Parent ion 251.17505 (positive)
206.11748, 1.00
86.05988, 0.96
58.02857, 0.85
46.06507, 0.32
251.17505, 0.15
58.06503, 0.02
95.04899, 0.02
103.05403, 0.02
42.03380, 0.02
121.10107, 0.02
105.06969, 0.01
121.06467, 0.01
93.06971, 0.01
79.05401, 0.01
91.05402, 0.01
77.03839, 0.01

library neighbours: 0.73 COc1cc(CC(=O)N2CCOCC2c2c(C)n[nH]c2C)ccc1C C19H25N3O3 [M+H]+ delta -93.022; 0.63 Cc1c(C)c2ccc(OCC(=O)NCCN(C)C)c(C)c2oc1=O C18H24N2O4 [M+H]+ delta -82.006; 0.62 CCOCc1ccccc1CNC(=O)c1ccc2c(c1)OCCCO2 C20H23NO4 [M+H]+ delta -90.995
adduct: [M+H]+
formula: C14H22N2O2
fragments: 206.11748 C12H16NO2+, 86.05988 C4H8NO+, 58.02857 C2H4NO+, 46.06507 C2H8N+
neutral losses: C2H7N (dimethylamine or ethylamine) to 206.11748
name: rivastigmine
smiles: CCN(C)C(=O)Oc1cccc(C(C)N(C)C)c1
instrument: Orbitrap ID-X, MSn scans merged into one pseudo-MS2
collision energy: stepped or merged NCE 15/20/40/60
